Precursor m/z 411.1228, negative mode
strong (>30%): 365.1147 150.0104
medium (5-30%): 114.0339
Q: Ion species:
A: [M+HCOO]-
Q: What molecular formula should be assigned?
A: C20H19ClN4O
Q: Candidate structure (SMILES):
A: CCCn1cnc2cc(CNC(=O)c3cc4cc(Cl)ccc4[nH]3)ccc21
Q: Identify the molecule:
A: 5-CHLORO-N-[(1-PROPYL-1H-1,3-BENZODIAZOL-5-YL)METHYL]-1H-INDOLE-2-CARBOXAMIDE
Q: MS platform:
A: Orbitrap ID-X
Q: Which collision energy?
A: merged NCE 15/20/60
